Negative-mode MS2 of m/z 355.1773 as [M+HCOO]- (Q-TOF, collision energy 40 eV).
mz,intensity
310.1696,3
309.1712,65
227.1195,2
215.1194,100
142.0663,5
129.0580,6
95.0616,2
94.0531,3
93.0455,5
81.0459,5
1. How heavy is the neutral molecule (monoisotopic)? 310.1794
2. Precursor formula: C19H23N4O3-
3. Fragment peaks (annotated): 309.1712 C18H21N4O-; 215.1194 C13H15N2O-; 142.0663 C10H8N-; 129.0580 C9H7N-; 81.0459 C4H5N2-
4. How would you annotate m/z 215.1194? C13H15N2O-
5. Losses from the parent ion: CH2O2 (formic acid from the adduct) to 309.1712
6. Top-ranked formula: C18H22N4O
7. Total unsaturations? 10
8. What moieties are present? tertiary amine, benzene ring, indole, morpholine, pyrazole
9. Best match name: 3-({4-[(3-methyl-1H-pyrazol-4-yl)methyl]morpholin-3-yl}methyl)-1H-indole
10. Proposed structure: Cc1n[nH]cc1CN1CCOCC1Cc1c[nH]c2ccccc12
